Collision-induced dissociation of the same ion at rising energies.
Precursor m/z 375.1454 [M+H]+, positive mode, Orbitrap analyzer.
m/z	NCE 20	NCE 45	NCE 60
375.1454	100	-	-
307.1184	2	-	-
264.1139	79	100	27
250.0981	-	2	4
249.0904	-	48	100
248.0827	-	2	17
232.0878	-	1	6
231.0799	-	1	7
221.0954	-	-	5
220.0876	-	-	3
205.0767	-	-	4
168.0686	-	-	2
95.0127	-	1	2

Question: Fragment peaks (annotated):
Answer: 264.1139 C16H14N3O+; 248.0827 C15H10N3O+
Question: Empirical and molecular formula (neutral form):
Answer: C21H18N4O3
Question: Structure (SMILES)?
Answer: COc1ccc2c(n1)c(CCNC(=O)c1ccco1)c1n2Cc2cccnc2-1
Question: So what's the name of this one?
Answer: nmdpef
